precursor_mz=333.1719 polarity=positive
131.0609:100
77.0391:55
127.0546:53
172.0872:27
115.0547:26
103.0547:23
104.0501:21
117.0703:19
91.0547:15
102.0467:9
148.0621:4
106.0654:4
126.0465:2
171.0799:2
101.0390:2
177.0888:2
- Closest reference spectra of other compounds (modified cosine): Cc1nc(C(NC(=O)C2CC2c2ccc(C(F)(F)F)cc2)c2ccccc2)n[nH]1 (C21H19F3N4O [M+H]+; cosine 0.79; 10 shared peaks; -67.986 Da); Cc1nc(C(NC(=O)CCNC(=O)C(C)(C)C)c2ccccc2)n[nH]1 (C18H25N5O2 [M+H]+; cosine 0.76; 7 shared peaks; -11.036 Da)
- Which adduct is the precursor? [M+H]+
- Possible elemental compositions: C20H20N4O (+2.7 ppm), C16H28O5S (-3.4 ppm), C12H24N6O3S (+4.7 ppm), C17H30ClO2P (-7.7 ppm), C9H26ClFN8S (-8.3 ppm); 42 CHNOPSFCl formulas within 10 ppm
- Empirical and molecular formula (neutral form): C20H20N4O
- The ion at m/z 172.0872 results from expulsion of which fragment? C10H11NO
- Proposed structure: Cc1nc(C(NC(=O)C2CC2c2ccccc2)c2ccccc2)n[nH]1
- Substance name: N-[(5-methyl-1H-1,2,4-triazol-3-yl)(phenyl)methyl]-2-phenylcyclopropane-1-carboxamide
- Instrument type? Bruker timsTOF Pro 2
- CE: 60 eV
